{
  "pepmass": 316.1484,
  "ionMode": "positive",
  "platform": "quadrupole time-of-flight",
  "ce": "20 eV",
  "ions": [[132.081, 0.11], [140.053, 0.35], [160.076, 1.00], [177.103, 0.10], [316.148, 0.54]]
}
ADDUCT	[M+H]+
FORMULA	C17H21N3OS
GROUPS	amide; pyridine; thiazole
SMILES	CCc1cnc(CCNC(=O)c2ccc(C)nc2C2CC2)s1
NAME	2-cyclopropyl-N-[2-(5-ethyl-1,3-thiazol-2-yl)ethyl]-6-methylpyridine-3-carboxamide
